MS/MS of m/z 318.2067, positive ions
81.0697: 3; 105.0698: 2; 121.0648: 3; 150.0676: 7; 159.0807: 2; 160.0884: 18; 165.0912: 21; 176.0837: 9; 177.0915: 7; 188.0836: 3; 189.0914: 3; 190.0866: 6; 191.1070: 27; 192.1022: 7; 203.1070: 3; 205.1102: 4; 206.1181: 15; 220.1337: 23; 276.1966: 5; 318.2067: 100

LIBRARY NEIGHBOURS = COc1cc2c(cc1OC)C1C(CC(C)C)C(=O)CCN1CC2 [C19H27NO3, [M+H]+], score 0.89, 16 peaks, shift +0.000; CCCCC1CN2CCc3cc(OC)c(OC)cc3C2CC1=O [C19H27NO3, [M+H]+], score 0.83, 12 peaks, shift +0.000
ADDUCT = [M+H]+
FORMULA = C19H27NO3
FRAGMENTS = 220.1337 C13H18NO2+, 191.1070 C12H15O2+, 165.0912 C10H13O2+
SMILES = COc1cc2c(cc1OC)C1CC(=O)C(CC(C)C)CN1CC2
INSTRUMENT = Orbitrap ID-X
COLLISION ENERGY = stepped or merged NCE 20/45/60
